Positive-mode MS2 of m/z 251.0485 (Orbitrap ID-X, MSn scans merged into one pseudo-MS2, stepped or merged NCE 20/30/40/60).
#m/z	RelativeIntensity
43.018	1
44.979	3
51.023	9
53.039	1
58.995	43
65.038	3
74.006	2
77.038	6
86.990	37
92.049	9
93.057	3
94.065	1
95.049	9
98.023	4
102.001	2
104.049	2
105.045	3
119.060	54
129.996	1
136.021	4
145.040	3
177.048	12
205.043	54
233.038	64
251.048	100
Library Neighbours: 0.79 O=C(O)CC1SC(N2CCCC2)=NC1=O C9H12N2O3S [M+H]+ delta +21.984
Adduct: [M+H]+
Neutral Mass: 250.0412
Formula: C11H10N2O3S
Fragments: 233.038 C11H9N2O2S+; 205.043 C10H9N2OS+; 177.048 C9H9N2S+; 119.060 C7H7N2+; 92.049 C6H6N+; 86.990 C3H3OS+; 77.038 C6H5+; 58.995 C2H3S+
Diagnostic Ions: 77.038 = phenyl
Groups: carboxylic acid; aniline nitrogen; thioether; benzene ring
Smiles: O=C(O)CC1SC(Nc2ccccc2)=NC1=O
